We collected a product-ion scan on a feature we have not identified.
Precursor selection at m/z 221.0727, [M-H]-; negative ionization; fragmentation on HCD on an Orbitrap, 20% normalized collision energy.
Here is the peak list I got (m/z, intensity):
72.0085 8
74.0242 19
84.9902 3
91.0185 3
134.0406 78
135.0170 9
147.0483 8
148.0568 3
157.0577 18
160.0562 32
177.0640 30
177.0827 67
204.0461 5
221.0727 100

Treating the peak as [M-H]- leaves a neutral of 221.0727 + 1.0073 = 222.0800 Da.
At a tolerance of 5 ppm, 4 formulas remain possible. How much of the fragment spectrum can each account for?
C6H12ClFN6 +1.7 ppm, 0%
C11H11FN2O2 -2.2 ppm, 79%
C14H10N2O +3.0 ppm, 1%
C12H15O2P -4.5 ppm, 25%
With C11H11FN2O2, the peak at m/z 134.0406 becomes C8H5FN-; with C12H15O2P it stays unassigned.
Most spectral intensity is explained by C11H11FN2O2; it sits at -2.2 ppm with RDBE 7.
Sub-formulas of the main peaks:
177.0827 C10H10FN2-, loss of carbon dioxide (CO2)
160.0562 C10H7FN-, loss of CH3NO2
147.0483 C9H6FN-, loss of C2H4NO2
134.0406 C8H5FN-, loss of C3H5NO2
74.0242 C2H4NO2-, loss of C9H6FN; glycinate
Portions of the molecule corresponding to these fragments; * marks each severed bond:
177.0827 *C(N)Cc1c[nH]c2cc(F)ccc12
160.0562 *C(*)Cc1c[nH]c2cc(F)ccc12
147.0483 *Cc1c[nH]c2cc(F)ccc12
134.0406 *c1c[nH]c2cc(F)ccc12
Compound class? Organoheterocyclic compounds / Indoles and derivatives
Answer: 6-Fluoro-DL-tryptophan; C11H11FN2O2; c1(F)ccc2c(CC(N)C(=O)O)c[nH]c2c1
